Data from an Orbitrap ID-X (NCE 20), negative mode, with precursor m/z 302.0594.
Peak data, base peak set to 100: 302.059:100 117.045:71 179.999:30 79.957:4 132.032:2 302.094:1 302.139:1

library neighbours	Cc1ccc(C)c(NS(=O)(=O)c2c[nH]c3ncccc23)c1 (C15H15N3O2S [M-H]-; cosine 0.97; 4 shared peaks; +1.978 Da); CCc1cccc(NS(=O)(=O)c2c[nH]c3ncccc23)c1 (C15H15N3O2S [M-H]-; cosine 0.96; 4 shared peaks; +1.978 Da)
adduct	[M-H]-
formula	C14H13N3O3S
fragments	179.999 C7H4N2O2S-; 117.045 C7H5N2-; 79.957 O3S-
smiles	COc1ccccc1NS(=O)(=O)c1c[nH]c2ncccc12
